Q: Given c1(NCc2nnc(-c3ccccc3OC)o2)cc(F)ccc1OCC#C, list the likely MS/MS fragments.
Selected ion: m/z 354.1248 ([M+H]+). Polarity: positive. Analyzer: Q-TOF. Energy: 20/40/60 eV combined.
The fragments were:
dominant [above 30% of base peak]: 135.0447	177.0665	138.0356 [C7H5FNO+]	315.1022 [C16H14FN3O3+]	139.0430 [C7H6FNO+]	149.0405 [C9H6FO+]	354.1257 [C19H17FN3O3+]
intermediate [5-30%]: 77.0390 [C6H5+]	190.0742 [C10H10N2O2+]	105.0339 [C7H5O+]	101.0391 [C8H5+]	134.0418 [C8H5FN+]	137.0277 [C7H4FNO+]	165.0470	121.0451 [C8H6F+]
minor [below 5%]: 150.0720 [C9H9FN+]	111.0246 [C6H4FO+]	152.0709	107.0494 [C7H7O+]	130.0656 [C9H8N+]
Collision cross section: 181.9
